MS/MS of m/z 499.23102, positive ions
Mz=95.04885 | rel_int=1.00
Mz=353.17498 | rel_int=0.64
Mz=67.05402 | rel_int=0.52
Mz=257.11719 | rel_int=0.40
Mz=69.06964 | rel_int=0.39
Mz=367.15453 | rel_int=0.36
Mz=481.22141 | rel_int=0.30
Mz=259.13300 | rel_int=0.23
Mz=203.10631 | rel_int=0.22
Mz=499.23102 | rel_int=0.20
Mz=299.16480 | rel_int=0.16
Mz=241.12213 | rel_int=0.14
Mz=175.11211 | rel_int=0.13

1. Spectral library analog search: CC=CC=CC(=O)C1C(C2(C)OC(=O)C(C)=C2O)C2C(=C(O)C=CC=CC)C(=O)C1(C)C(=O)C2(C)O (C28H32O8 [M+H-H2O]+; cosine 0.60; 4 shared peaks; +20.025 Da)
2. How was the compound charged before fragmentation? [M+H]+
3. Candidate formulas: C17H35F4N4O6P (+1.4 ppm), C22H32F2N6O3S (+2.6 ppm), C28H34O8 (-3.3 ppm), C19H31ClN10O4 (+3.8 ppm); 139 CHNOPSFCl formulas within 5 ppm
4. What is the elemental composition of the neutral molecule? C28H34O8
5. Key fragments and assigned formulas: 353.17498 C22H25O4+; 257.11719 C16H17O3+; 95.04885 C6H7O+; 69.06964 C5H9+; 67.05402 C5H7+
6. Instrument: Orbitrap ID-X
7. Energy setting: stepped or merged NCE 20/30/60
